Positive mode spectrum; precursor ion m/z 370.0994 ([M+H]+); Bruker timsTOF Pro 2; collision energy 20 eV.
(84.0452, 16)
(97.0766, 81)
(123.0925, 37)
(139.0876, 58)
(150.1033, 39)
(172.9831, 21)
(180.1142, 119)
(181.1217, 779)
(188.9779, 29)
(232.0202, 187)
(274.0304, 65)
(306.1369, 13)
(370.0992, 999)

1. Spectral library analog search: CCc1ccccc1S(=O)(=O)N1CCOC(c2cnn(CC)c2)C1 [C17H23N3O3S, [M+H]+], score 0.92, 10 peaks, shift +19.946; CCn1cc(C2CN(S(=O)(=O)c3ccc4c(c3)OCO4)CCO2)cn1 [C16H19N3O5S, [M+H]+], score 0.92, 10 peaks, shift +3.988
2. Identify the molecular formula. C16H20ClN3O3S
3. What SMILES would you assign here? CCn1cc(C2CN(S(=O)(=O)c3cccc(C)c3Cl)CCO2)cn1
4. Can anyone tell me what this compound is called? 4-(2-chloro-3-methylbenzenesulfonyl)-2-(1-ethyl-1H-pyrazol-4-yl)morpholine
